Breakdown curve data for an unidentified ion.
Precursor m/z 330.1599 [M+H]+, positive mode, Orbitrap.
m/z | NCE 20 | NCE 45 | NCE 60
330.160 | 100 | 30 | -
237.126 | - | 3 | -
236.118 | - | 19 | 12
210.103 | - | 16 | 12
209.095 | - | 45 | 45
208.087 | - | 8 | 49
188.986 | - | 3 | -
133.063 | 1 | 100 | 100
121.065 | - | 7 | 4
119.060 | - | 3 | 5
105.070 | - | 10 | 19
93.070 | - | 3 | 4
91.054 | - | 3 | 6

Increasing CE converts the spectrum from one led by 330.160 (C21H20N3O+) to one led by 133.063 (C7H7N3+).
- Assigned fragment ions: 236.118 C15H14N3+; 210.103 C13H12N3+; 209.095 C13H11N3+; 208.087 C13H10N3+; 133.063 C7H7N3+; 105.070 C8H9+
- Predicted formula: C21H19N3O
- Proposed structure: c1ccc(Nc2nc3ccccc3n2CCOc2ccccc2)cc1
